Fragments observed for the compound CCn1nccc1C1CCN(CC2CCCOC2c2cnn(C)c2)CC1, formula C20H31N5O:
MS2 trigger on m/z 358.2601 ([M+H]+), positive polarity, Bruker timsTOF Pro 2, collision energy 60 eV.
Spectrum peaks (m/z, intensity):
(81.0450;14) <C4H5N2+>
(94.0657;24) <C6H8N+>
(109.0765;19) <C6H9N2+>
(121.0764;100) <C7H9N2+>
(135.0921;20) <C8H11N2+>
(149.1078;50) <C9H13N2+>
(151.1238;31) <C9H15N2+>
(192.1502;20) <C11H18N3+>
